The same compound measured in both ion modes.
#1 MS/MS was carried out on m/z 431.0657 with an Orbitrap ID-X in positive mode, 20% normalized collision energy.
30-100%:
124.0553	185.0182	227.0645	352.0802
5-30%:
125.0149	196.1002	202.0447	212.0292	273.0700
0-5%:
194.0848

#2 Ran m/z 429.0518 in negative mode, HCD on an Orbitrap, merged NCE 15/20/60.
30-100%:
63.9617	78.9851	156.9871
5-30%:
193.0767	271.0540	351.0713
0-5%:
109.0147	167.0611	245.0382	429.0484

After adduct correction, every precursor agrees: 430.0584 from 431.0657 as [M+H]+, 430.0591 from 429.0518 as [M-H]-.
FORMULA: C18H20ClFN2O3S2
FRAGMENTS: from the [M+H]+ precursor, 352.0802 C17H18ClFN2OS+; 273.0700 C11H14FN2O3S+; 227.0645 C10H12FN2OS+; 185.0182 C7H6FN2OS+; 124.0553 C7H7FN+
SMILES: Clc1cccc(CSCCNC(=O)CN(c2ccc(F)cc2)S(C)(=O)=O)c1
